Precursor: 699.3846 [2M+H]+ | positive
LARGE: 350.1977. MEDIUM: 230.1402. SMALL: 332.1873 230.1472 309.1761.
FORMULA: C20H23N5O
FRAGMENTS: 350.1977 C20H24N5O+, 230.1402 C12H16N5+
RDBE: 12
GROUPS: benzene ring; morpholine; pyrazole
SMILES: Cc1cc(C)n(-c2ccc(N3CC(C)OC(c4ccccc4)C3)nn2)n1
INSTRUMENT: Bruker timsTOF Pro 2
COLLISION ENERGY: stepped 20/40/60 eV
